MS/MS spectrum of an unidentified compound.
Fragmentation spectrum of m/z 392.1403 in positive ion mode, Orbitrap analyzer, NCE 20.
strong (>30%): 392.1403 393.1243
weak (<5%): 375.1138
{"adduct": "[M+H]+", "neutral_mass": "391.1332", "precursor_ion": "C22H19FN3O3+", "fragments": "375.1138 C22H16FN2O3+", "neutral_losses": "H3N (ammonia) to 375.1138", "formula": "C22H18FN3O3", "rdbe": "15", "groups": "amide, benzene ring, pyridine, aryl fluoride", "smiles": "NC(=O)c1cccc(Oc2ccc(NC(=O)C3CC3c3ccc(F)cc3)cn2)c1"}
